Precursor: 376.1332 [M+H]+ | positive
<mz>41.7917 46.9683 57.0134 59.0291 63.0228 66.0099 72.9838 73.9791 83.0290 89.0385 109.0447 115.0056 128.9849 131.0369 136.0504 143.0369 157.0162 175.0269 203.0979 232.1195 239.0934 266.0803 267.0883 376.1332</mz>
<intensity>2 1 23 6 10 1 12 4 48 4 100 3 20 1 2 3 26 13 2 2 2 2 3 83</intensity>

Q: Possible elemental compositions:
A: C11H27ClN5O3PS (-0.4 ppm), C18H19ClFN5O (-0.8 ppm), C14H28F2NO2PS2 (-2.1 ppm); 51 CHNOPSFCl formulas within 5 ppm
Q: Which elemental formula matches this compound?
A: C18H19ClFN5O
Q: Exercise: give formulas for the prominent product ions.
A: 267.0883 C11H14ClN5O+; 157.0162 C6H6ClN2O+; 128.9849 C4H2ClN2O+; 115.0056 C4H4ClN2+; 109.0447 C7H6F+; 89.0385 C7H5+
Q: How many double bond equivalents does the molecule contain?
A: 11
Q: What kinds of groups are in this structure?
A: amide; benzene ring; pyrazole; aryl fluoride; aryl chloride
Q: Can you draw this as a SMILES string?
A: CCn1cc(Cl)c(C(=O)Nc2c(C)nn(Cc3cccc(F)c3)c2C)n1
Q: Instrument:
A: Orbitrap ID-X, MSn scans merged into one pseudo-MS2
Q: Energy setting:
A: stepped or merged NCE 20/40/45/60
